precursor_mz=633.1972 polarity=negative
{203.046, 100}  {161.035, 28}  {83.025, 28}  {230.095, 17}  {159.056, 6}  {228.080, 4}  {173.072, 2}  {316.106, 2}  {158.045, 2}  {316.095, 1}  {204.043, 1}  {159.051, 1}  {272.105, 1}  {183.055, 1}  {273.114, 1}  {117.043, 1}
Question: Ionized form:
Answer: [2M-H]-
Question: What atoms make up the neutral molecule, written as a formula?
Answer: C15H15N3O5
Question: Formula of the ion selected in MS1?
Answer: C30H29N6O10-
Question: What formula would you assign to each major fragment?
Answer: 230.095 C12H12N3O2-, 159.056 C9H7N2O-, 83.025 C3H3N2O-
Question: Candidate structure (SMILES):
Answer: Cc1nc(-c2cccc(C(=O)N3CCOCC3C(=O)O)c2)no1
Question: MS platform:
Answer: Bruker timsTOF Pro 2
Question: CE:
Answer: 60 eV
Question: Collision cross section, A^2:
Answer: 229.3
